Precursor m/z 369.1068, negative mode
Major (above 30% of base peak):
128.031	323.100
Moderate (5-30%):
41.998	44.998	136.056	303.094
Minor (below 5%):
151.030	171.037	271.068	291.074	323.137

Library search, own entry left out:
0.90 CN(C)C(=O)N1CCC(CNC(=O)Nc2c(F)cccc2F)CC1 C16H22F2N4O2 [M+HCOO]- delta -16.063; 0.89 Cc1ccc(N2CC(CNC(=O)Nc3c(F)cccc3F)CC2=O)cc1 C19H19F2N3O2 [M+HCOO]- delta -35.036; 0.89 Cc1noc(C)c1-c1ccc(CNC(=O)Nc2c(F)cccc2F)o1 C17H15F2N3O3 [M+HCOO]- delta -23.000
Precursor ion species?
[M+HCOO]-
Possible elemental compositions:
C16H15F3N2O2 (+0.1 ppm), C10H17FN4O7 (+1.5 ppm), C14H26ClO2PS (+1.9 ppm), C11H16ClF3N6 (+2.7 ppm), C13H17ClN6O2 (-4.8 ppm); 34 CHNOPSFCl formulas within 5 ppm
Neutral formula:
C16H15F3N2O2
Assigned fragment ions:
323.100 C16H14F3N2O2-, 303.094 C16H13F2N2O2-, 41.998 CNO-
Proposed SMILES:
Fc1cccc(C(CNC(=O)Nc2c(F)cccc2F)OC)c1
MS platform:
Orbitrap ID-X
Which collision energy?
20% (normalized)
